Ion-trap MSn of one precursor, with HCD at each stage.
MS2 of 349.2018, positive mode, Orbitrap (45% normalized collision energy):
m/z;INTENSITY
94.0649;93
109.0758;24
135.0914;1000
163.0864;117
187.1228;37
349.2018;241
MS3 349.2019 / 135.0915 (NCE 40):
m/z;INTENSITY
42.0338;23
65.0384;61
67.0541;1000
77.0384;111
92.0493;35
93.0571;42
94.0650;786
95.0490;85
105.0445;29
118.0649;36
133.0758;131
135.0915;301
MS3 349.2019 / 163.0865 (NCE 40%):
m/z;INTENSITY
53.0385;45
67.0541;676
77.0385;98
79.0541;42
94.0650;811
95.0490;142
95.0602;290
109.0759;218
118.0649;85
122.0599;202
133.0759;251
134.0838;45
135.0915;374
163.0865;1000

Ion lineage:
C21H25N4O+, minus C13H14N2O gives C8H11N2+
C21H25N4O+, minus C12H14N2 gives C9H11N2O+
How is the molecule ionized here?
[M+H]+
What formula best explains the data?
C21H24N4O
Give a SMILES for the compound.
Cc1nc2c([nH]1)CC(C(=O)N1CCC(C#N)(c3ccccc3)CC1)CC2
